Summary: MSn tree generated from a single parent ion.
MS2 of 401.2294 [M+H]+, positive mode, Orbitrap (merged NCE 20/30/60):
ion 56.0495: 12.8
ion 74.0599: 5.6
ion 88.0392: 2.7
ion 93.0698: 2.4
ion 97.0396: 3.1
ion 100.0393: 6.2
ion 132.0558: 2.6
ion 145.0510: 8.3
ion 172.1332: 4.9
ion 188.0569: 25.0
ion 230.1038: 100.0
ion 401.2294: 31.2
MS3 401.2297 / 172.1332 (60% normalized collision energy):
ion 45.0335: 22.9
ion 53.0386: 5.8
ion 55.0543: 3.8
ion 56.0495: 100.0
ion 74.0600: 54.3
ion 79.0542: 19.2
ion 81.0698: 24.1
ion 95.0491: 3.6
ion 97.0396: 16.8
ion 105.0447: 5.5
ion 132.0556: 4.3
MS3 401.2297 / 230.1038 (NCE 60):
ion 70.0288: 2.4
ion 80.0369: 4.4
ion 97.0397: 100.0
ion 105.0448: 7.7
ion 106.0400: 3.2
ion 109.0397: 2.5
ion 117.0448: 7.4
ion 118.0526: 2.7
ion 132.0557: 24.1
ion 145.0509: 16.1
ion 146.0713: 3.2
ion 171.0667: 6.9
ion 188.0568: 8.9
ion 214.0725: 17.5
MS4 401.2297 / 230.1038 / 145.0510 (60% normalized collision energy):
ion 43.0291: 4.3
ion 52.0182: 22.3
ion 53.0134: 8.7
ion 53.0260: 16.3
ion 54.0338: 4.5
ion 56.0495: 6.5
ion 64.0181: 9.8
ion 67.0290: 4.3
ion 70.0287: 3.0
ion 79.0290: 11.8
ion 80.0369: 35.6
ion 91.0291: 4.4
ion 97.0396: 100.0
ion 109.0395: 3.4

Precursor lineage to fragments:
C20H29N6O3+, minus C11H11N5O gives C9H18NO2+
C20H29N6O3+, minus C9H17NO2 gives C11H12N5O+, minus C4H7NO gives C7H5N4+
Formula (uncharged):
C20H28N6O3
2D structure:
C1COCCC12CCN(C(=O)Nc1cc(C(C)C)nn1-c1ncccn1)CCO2
